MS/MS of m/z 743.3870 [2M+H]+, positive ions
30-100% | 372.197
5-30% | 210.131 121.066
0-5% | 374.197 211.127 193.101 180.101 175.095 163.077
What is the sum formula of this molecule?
C22H26FNO3
Main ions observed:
372.197 C22H27FNO3+
RDB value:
10
Known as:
N-{[4-(3-fluorophenyl)oxan-4-yl]methyl}-3-(4-methoxyphenyl)propanamide
What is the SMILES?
O1CCC(CNC(=O)CCc2ccc(OC)cc2)(c2cccc(F)c2)CC1
MS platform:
Bruker timsTOF Pro 2
CE:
40 eV
Collision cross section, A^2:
274.8
